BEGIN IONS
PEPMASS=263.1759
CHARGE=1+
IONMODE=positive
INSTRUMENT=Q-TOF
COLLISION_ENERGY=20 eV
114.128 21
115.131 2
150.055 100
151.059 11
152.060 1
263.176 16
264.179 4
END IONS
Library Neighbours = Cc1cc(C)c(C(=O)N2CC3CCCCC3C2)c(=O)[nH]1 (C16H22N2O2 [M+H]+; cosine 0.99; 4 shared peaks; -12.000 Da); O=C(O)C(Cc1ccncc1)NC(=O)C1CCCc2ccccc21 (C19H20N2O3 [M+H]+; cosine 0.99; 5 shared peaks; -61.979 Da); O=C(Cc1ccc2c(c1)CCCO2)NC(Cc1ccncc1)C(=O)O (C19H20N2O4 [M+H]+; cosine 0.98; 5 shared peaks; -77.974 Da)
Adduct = [M+H]+
Candidate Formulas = C8H22N8S (-0.7 ppm), C15H22N2O2 (+1.9 ppm), C13H27O3P (-4.4 ppm); 7 CHNOPSFCl formulas within 10 ppm
Formula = C15H22N2O2
Smiles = Cc1cc(C)c(C(=O)N2CCCCCCC2)c(=O)[nH]1
